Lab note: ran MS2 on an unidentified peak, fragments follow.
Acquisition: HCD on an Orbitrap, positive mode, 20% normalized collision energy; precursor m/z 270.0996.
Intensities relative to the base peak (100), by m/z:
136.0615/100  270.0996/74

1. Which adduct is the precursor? [M+H]+
2. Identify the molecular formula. C10H12FN5O3
3. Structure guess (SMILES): Nc1ncnc2c1ncn2C1OC(CO)C(O)C1F
